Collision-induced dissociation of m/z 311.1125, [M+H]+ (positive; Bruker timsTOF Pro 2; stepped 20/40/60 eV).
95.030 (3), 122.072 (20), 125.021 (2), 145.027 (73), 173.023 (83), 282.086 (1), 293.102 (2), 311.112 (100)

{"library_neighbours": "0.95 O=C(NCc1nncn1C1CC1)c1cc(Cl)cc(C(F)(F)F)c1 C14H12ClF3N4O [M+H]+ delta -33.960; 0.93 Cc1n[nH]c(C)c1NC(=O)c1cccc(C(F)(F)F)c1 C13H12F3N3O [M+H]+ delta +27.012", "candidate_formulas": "C11H15ClN8O (-1.6 ppm), C14H13F3N4O (+3.5 ppm), C11H20ClFN4OS (+7.0 ppm), C19H18O2S (+8.0 ppm); 46 CHNOPSFCl formulas within 10 ppm", "formula": "C14H13F3N4O", "fragments": "173.023 C8H4F3O+; 145.027 C7H4F3+", "smiles": "c1(C(F)(F)F)ccc(C(=O)NCc2nncn2C2CC2)cc1", "name": "N-[(4-cyclopropyl-4H-1,2,4-triazol-3-yl)methyl]-4-(trifluoromethyl)benzamide"}
